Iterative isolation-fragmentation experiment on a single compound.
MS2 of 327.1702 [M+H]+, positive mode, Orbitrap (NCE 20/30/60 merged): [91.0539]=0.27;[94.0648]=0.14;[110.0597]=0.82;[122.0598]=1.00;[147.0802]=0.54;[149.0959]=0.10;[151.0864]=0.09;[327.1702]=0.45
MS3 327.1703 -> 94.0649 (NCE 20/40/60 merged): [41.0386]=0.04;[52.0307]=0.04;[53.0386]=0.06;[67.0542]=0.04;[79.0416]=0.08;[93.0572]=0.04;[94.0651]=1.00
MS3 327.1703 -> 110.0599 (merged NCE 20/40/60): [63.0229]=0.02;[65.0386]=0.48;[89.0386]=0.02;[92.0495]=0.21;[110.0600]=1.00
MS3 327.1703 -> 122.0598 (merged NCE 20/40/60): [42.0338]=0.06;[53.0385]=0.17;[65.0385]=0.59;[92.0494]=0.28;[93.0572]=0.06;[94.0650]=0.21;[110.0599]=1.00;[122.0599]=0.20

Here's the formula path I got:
C19H23N2O3+ -(C13H15NO3)-> C6H8N+
C19H23N2O3+ -(C13H15NO2)-> C6H8NO+
C19H23N2O3+ -(C12H15NO2)-> C7H8NO+
- Anyone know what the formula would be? C19H22N2O3
- Common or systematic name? 1-(4-METHOXYPHENYL)-N-[(2-METHOXYPYRIDIN-3-YL)METHYL]-N-METHYLCYCLOPROPANE-1-CARBOXAMIDE
- Structure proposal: COc1ccc(C2(C(=O)N(C)Cc3cccnc3OC)CC2)cc1
